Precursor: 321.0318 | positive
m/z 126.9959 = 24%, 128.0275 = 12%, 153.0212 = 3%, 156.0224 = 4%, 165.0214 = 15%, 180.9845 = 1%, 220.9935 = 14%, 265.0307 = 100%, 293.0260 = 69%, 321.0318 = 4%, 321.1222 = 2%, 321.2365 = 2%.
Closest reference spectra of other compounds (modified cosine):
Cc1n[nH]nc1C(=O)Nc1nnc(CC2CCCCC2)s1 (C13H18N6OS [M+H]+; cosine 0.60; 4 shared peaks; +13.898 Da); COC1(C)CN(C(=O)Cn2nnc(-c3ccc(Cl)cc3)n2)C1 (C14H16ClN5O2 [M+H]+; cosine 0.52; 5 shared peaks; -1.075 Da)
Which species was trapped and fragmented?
[M+H]+
Formula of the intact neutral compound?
C12H9ClN6OS
Anyone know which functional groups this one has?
amide; benzene ring; thiazole; aryl chloride
What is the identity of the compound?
2-[5-(4-chlorophenyl)-1H-tetraazol-1-yl]-N-(1,3-thiazol-2-yl)acetamide
Annotation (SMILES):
O=C(Cn1nnnc1-c1ccc(Cl)cc1)Nc1nccs1
Which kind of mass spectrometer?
Orbitrap ID-X
CE:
NCE 15
